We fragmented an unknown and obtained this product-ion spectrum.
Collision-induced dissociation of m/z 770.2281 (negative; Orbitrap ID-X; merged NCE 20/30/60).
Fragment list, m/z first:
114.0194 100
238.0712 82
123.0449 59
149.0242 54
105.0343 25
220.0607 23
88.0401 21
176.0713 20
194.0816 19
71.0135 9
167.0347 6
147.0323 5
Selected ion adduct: [M-H]-
Formula, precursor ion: C37H40NO17-
Determine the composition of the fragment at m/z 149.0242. C8H5O3-
Deduce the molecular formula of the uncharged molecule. C37H41NO17
Molecule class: Hydrolyzable tannins
Substructure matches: carboxylic acid, ester, amide, phenol, alcohol, methoxy, glycoside
Name: Amidepsine H
In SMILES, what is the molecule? COc1cc(C)c(C(=O)Oc2cc(C)c(C(=O)Oc3cc(C)c(C(=O)NC(C)C(=O)O)c(O)c3)c(OC3OC(CO)C(O)C(O)C3OC(C)=O)c2)c(OC)c1
